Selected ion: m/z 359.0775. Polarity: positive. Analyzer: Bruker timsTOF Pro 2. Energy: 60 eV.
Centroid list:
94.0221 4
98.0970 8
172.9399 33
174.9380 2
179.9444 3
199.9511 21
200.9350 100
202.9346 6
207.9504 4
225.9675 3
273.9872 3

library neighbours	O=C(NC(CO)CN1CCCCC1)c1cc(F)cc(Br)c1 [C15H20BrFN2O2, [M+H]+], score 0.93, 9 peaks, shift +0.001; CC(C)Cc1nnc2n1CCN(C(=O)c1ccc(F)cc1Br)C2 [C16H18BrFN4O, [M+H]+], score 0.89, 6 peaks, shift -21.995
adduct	[M+H]+
formula	C15H20BrFN2O2
smiles	c1(Br)ccc(F)c(C(=O)NC(CO)CN2CCCCC2)c1
